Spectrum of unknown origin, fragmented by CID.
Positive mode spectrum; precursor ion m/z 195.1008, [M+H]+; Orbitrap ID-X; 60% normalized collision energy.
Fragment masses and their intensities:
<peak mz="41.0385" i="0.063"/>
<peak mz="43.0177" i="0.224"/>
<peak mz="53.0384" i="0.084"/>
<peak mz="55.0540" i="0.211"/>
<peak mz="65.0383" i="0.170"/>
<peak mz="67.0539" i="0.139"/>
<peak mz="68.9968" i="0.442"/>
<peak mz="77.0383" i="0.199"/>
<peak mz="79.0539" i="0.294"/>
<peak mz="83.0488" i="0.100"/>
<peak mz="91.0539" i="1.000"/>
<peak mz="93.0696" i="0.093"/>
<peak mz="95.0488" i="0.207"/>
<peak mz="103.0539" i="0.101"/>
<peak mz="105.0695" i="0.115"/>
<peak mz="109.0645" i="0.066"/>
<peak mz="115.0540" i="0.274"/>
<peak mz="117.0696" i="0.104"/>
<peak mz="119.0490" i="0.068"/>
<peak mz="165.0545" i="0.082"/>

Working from [M+H]+: M = 195.1008 - 1.0073 = 194.0935 Da.
Q: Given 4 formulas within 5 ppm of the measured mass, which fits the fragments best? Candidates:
C6H15ClN4O +0.4 ppm, 14%
C5H15N4O2P +1.3 ppm, 83%
C9H16F2S -2.9 ppm, 14%
C11H14O3 -4.0 ppm, 93%
Preferred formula C11H14O3 -- -4.0 ppm, RDBE 5, strongest fragment support.
Identify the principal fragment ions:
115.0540 C9H7+, loss of C2H8O3
105.0695 C8H9+, loss of C3H6O3
95.0488 C6H7O+, loss of C5H8O2
91.0539 C7H7+, loss of C4H8O3
67.0539 C5H7+, loss of C6H8O3
65.0383 C5H5+, loss of C6H10O3
55.0540 C4H7+, loss of C7H8O3
Candidate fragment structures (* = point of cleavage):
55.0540 *C=CCC
The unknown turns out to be 5-[(E)-but-1-enyl]-4-methoxy-6-methylpyran-2-one; its formula is C11H14O3 and its SMILES is CCC=Cc1c(OC)cc(=O)oc1C.
Which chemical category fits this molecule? Organoheterocyclic compounds > Pyrans > Pyranones and derivatives
